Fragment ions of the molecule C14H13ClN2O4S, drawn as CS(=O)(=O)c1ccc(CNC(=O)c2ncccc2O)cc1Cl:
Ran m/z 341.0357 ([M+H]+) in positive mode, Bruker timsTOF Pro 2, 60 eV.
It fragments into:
dominant (30-100%): 141.0109 / 94.0291
intermediate (5-30%): 77.0397 / 105.0344
minor (0-5%): 66.0357
Collision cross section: 185.5
